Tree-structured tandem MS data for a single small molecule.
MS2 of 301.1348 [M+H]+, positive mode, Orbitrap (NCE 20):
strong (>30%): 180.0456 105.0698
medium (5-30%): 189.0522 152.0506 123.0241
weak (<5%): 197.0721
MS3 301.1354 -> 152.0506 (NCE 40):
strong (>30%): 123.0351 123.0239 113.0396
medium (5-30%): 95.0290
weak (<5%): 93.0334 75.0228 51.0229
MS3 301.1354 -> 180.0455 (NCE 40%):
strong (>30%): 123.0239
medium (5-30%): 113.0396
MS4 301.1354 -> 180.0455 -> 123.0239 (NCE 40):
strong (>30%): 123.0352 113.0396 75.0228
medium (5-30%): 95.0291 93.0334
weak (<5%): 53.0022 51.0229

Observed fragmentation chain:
C17H18FN2O2+ -(C9H11NO)-> C8H7FNO+
C17H18FN2O2+ -(C8H11N)-> C9H7FNO2+ -(C2H3NO)-> C7H4FO+
formula	C17H17FN2O2
smiles	CC(NC(=O)CNC(=O)c1cccc(F)c1)c1ccccc1
